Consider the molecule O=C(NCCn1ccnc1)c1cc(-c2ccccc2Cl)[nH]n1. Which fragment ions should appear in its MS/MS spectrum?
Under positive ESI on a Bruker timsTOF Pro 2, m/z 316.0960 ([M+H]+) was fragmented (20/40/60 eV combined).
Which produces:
short [<5%]:
114.0342	114.0457	116.0501	168.0555 [C10H6N3+]
medium [5-30%]:
141.0454 [C9H5N2+]	149.0153	150.0107	205.0168 [C10H6ClN2O+]	316.0957 [C15H15ClN5O+]
tall [>30%]:
204.0325 [C10H7ClN3+]	248.0587 [C12H11ClN3O+]
Collision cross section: 177.9
